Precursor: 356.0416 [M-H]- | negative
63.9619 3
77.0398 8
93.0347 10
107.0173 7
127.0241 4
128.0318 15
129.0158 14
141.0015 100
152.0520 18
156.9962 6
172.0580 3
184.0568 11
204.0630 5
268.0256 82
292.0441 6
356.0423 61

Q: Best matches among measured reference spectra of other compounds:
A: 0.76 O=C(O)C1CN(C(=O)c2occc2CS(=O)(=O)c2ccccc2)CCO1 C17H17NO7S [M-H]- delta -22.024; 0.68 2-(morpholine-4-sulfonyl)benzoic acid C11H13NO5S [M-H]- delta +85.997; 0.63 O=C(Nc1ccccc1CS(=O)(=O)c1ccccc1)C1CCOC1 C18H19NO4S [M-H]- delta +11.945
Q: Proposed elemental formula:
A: C15H13F2NO5S
Q: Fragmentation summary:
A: 152.0520 C8H7FNO-, 141.0015 C6H5O2S-, 128.0318 C6H4F2N-
Q: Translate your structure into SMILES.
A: O=C(O)c1cccc(S(=O)(=O)N(CCO)c2ccc(F)cc2F)c1
Q: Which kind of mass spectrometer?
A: Bruker timsTOF Pro 2
Q: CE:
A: stepped 20/40/60 eV
Q: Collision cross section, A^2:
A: 171.8
